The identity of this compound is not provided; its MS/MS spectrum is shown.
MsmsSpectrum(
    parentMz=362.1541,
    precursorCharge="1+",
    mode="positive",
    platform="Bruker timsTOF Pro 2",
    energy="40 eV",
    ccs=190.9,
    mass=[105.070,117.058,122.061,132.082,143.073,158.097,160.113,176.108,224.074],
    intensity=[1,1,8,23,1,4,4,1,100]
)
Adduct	[M+H]+
Formula	C18H23N3O3S
Smiles	Cc1cc(C)c(C(=O)NC(C)c2ccc(N3CCCS3(=O)=O)cc2)[nH]1
Name	N-{1-[4-(1,1-dioxo-1lambda6,2-thiazolidin-2-yl)phenyl]ethyl}-3,5-dimethyl-1H-pyrrole-2-carboxamide
